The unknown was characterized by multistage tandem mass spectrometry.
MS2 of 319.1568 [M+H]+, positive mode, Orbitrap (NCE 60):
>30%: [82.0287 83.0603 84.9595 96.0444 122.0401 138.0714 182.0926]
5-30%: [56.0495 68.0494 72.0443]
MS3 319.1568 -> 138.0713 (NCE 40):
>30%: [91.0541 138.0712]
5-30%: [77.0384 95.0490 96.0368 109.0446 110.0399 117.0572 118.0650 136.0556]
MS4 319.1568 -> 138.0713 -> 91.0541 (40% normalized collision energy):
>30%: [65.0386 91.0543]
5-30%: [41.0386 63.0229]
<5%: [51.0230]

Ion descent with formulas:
C16H20FN4O2+ -(C8H11N3O2)-> C8H9FN+ -(CH2FN)-> C7H7+
1. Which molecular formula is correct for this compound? C16H19FN4O2
2. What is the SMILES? Cn1c(N2CCN(c3ccccc3F)CC2)cc(=O)n(C)c1=O
3. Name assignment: 6-[4-(2-fluorophenyl)piperazin-1-yl]-1,3-dimethyl-1,2,3,4-tetrahydropyrimidine-2,4-dione
